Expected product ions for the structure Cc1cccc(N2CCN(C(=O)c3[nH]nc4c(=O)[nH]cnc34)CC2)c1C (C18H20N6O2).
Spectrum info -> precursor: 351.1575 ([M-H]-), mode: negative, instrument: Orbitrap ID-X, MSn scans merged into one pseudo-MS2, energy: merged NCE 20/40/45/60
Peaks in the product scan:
mass:41.998 relInt:2 ann:CNO-
mass:64.007 relInt:11
mass:64.019 relInt:7 ann:C4H2N-
mass:65.014 relInt:27
mass:65.998 relInt:30
mass:90.010 relInt:2
mass:91.030 relInt:16 ann:C5H3N2-
mass:92.025 relInt:31
mass:105.009 relInt:7
mass:106.029 relInt:7 ann:C4H2N4-
mass:118.041 relInt:3
mass:133.004 relInt:15
mass:134.023 relInt:8 ann:C5H2N4O-
mass:134.036 relInt:3
mass:135.031 relInt:45 ann:C5H3N4O-
mass:161.010 relInt:14 ann:C6HN4O2-
mass:161.047 relInt:3
mass:308.151 relInt:6
mass:351.157 relInt:100 ann:C18H19N6O2-
